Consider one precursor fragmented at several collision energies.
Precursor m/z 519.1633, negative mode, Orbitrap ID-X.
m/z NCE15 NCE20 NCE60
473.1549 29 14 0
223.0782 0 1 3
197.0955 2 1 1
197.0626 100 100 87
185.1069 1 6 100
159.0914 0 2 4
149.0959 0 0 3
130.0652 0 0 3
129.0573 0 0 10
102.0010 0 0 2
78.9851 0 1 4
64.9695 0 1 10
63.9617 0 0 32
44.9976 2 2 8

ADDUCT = [M+HCOO]-
FRAGMENTS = 185.1069 C12H13N2-, 64.9695 HO2S-, 63.9617 O2S-
FORMULA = C24H30N2O4S2
SMILES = CC(C)(C)c1ccc(S(=O)(=O)C2CS(=O)(=O)CC2NCCc2c[nH]c3ccccc23)cc1
